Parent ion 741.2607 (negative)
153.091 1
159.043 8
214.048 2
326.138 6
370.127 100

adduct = [2M-H]-
formula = C18H20F3NO4
precursor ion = C36H39F6N2O8-
fragments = 370.127 C18H19F3NO4-; 326.138 C17H19F3NO2-; 159.043 C8H6F3-
groups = carboxylic acid, amide, benzene ring, trifluoromethyl
smiles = O=C(O)CN(Cc1ccc(C(F)(F)F)cc1)C(=O)C1CC12CCOCC2
instrument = Bruker timsTOF Pro 2
collision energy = 40 eV
ccs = 264.0
